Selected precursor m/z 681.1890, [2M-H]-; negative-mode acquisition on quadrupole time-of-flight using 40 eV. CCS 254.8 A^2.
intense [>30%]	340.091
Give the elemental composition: C18H13F2N3O2.
